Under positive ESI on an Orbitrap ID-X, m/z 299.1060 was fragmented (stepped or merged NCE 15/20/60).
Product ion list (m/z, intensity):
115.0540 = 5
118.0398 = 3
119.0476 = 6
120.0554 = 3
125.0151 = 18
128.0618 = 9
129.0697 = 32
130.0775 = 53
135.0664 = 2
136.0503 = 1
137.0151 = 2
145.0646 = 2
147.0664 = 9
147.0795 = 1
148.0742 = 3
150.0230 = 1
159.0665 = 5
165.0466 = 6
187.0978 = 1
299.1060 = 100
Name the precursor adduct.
[M+H]+
Identify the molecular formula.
C16H15ClN4
What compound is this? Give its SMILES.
Clc1ccc(C2CCCN2c2ncnc3[nH]ccc23)cc1
